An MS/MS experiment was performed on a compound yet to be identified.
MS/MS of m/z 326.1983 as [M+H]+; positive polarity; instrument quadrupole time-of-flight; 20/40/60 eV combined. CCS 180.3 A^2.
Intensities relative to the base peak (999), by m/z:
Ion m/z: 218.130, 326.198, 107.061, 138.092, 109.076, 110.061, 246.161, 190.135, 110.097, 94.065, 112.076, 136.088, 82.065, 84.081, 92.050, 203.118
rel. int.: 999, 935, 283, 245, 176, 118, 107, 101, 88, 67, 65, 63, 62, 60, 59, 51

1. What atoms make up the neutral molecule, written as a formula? C18H23N5O
2. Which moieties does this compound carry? amide; tertiary amine; pyridine; piperidine; pyrimidine
3. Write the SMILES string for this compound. Cc1ccc(NC(=O)C2CCN(C(C)c3ncccn3)CC2)nc1
